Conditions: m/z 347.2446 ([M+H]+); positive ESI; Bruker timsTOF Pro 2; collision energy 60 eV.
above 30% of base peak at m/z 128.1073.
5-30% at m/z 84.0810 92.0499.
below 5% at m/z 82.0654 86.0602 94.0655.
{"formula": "C19H30N4O2", "smiles": "CC(C)(C(=O)NC1CCN(Cc2cccnc2)CC1)N1CCOCC1", "name": "2-methyl-2-(morpholin-4-yl)-N-{1-[(pyridin-3-yl)methyl]piperidin-4-yl}propanamide"}
